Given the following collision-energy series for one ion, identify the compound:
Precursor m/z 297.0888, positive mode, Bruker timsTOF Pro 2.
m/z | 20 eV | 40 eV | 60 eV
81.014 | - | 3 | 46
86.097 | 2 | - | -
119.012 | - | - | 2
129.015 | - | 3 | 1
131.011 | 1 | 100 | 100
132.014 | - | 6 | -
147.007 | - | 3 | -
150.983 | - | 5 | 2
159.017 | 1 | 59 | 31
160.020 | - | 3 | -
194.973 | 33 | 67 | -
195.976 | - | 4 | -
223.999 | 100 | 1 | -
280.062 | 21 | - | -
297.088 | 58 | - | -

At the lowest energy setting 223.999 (C7H5F3NO2S+) is the base peak; at the highest, 131.011 (C6H2F3+) is.
ADDUCT	[M+H]+
FRAGMENTS	280.062 C11H13F3NO2S+, 223.999 C7H5F3NO2S+, 194.973 C6H2F3O2S+, 131.011 C6H2F3+
FORMULA	C11H15F3N2O2S
SMILES	c1c(S(=O)(=O)NCC(N)CCC)cc(F)c(F)c1F
